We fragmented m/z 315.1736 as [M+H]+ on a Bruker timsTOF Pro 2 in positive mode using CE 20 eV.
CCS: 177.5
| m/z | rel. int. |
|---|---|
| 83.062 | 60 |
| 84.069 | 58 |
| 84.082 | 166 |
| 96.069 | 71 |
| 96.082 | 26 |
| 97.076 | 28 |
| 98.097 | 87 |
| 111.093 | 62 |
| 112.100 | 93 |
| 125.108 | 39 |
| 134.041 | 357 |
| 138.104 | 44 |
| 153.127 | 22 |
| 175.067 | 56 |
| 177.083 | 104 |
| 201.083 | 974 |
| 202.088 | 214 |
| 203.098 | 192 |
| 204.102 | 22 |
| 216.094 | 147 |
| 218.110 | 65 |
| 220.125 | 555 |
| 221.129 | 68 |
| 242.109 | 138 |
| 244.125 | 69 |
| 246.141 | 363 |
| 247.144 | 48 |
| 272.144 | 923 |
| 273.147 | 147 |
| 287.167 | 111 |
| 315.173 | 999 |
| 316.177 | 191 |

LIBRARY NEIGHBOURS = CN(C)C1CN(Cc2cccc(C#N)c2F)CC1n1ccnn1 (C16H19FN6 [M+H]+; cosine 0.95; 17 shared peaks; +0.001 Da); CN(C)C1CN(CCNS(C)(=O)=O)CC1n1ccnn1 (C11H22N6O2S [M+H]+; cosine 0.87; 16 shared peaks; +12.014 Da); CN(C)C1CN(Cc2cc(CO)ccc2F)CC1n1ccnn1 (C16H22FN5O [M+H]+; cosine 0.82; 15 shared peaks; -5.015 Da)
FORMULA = C16H19FN6
FRAGMENTS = 272.144 C15H17FN4+, 246.141 C14H17FN3+, 220.125 C12H15FN3+, 201.083 C12H10FN2+, 134.041 C8H5FN+
SMILES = CN(C)C1CN(Cc2ccc(C#N)cc2F)CC1n1ccnn1
